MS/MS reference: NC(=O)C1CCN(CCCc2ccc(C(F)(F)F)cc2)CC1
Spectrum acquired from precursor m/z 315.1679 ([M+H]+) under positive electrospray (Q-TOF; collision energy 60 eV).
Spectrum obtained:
mass, relative abundance, ion
84.081, 48, C5H10N+
94.065, 64, C6H8N+
96.081, 62, C6H10N+
98.096, 68, C6H12N+
109.045, 340, C7H6F+
119.030, 44, C8H4F+
139.036, 52, C8H5F2+
159.042, 1000, C8H6F3+
